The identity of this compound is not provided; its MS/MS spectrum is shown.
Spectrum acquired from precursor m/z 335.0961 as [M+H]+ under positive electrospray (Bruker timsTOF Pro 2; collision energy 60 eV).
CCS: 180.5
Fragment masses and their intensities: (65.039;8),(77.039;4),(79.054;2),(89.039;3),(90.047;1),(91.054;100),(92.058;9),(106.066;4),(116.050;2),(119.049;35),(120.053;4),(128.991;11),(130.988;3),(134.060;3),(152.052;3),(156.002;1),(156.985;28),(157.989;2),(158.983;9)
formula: C17H16ClFN2O2
smiles: CCNC(=O)c1cccc(CNC(=O)c2cc(Cl)ccc2F)c1
